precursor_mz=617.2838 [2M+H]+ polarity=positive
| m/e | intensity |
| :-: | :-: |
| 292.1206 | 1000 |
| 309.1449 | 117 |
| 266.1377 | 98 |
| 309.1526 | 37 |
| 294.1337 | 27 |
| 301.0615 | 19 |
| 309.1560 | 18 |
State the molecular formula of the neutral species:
C16H16N6O
What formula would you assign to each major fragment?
309.1449 C16H17N6O+, 292.1206 C16H14N5O+
Structure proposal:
N#Cc1nccnc1N1CCN(c2ccc(C(N)=O)cc2)CC1
MS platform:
Bruker timsTOF Pro 2
Energy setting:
40 eV
CCS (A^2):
243.0
